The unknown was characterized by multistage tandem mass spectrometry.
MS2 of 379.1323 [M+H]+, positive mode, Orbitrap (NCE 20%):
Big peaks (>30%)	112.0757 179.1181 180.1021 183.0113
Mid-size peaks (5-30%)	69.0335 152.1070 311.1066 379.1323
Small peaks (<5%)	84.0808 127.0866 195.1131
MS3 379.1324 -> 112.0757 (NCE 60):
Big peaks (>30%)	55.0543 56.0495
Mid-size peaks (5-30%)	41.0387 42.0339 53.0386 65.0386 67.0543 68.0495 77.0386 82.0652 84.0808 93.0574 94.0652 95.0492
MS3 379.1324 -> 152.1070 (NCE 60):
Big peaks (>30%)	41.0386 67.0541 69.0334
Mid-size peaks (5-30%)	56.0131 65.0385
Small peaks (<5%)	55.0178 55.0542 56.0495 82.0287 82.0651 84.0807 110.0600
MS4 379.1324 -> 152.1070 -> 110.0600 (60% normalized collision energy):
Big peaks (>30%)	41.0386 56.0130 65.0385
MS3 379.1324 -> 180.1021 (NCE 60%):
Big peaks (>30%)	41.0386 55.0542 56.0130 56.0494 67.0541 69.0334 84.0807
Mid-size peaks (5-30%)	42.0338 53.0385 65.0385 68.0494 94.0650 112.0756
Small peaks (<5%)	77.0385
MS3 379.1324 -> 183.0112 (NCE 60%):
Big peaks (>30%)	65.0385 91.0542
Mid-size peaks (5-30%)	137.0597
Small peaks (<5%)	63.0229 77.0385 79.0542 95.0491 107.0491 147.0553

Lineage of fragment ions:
C18H23N2O5S+ -(C12H13NO4S)-> C6H10NO+
C18H23N2O5S+ -(C9H9NO4S)-> C9H14NO+ -(C3H6)-> C6H8NO+
C18H23N2O5S+ -(C8H9NO3S)-> C10H14NO2+
C18H23N2O5S+ -(C10H16N2O2)-> C8H7O3S+
formula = C18H22N2O5S
smiles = O=C(NS(=O)(=O)c1ccc2c(c1)CCO2)C1CCN(C(=O)C2CC2)CC1
